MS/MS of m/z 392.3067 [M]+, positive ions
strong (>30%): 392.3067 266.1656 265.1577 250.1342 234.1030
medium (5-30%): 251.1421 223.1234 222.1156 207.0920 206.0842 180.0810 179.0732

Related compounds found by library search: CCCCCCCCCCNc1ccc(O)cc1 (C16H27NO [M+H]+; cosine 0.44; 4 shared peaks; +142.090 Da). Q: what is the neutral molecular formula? C26H38N3+. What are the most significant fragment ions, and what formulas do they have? 266.1656 C17H20N3+, 265.1577 C17H19N3+, 250.1342 C16H16N3+. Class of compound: Organoheterocyclic compounds > Quinolines and derivatives > Benzoquinolines. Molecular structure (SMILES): CCCCCCCCC[n+]1c2cc(N(C)C)ccc2cc2ccc(N(C)C)cc21. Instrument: Orbitrap ID-X, MSn scans merged into one pseudo-MS2. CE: stepped or merged NCE 20/40/60.
